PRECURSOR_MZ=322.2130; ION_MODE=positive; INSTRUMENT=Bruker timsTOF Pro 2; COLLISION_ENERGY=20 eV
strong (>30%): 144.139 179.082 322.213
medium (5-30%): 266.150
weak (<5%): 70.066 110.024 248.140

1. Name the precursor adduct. [M+H]+
2. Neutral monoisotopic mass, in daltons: 321.2052
3. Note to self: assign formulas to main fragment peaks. 266.150 C13H20N3O3+; 179.082 C9H11N2O2+; 144.139 C8H18NO+
4. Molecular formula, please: C17H27N3O3
5. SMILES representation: C(=O)(c1c(C)nc(C(C)C)[nH]c1=O)N1CCC(OCC(C)C)C1
6. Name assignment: 6-methyl-5-[3-(2-methylpropoxy)pyrrolidine-1-carbonyl]-2-(propan-2-yl)-3,4-dihydropyrimidin-4-one
